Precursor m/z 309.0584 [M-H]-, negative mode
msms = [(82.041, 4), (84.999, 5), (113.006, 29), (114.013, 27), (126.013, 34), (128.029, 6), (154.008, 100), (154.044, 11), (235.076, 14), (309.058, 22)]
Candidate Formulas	C13H15ClN4OS (+0.5 ppm), C8H12F2N6O3S (-0.9 ppm), C9H5F3N10 (+1.9 ppm), C8H15FN6O2S2 (-8.1 ppm), C15H13ClF2N2O (-8.9 ppm); 72 CHNOPSFCl formulas within 10 ppm
Formula	C13H15ClN4OS
Smiles	Cc1cc(C)c(NC(=O)CSc2nnc(C)[nH]2)c(Cl)c1
Name	N-(2-chloro-4,6-dimethylphenyl)-2-[(5-methyl-4H-1,2,4-triazol-3-yl)sulfanyl]acetamide
Instrument	Bruker timsTOF Pro 2
Collision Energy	20/40/60 eV combined
Ccs	172.3
